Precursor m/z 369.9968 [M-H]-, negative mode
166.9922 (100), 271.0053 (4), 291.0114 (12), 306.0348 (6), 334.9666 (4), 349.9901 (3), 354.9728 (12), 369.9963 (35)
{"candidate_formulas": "C9H14F4NO4PS2 (+0.7 ppm), C13H7F6NO3S (-2.7 ppm), C8H13F3NO8PS (-2.9 ppm); 76 CHNOPSFCl formulas within 5 ppm", "formula": "C13H7F6NO3S", "neutral_losses": "CH3 (a methyl radical) to 354.9728", "name": "Batabulin", "smiles": "COc1ccc(NS(=O)(=O)c2c(F)c(F)c(F)c(F)c2F)cc1F", "instrument": "Orbitrap ID-X, MSn scans merged into one pseudo-MS2", "collision_energy": "stepped or merged NCE 20/30/40/60"}
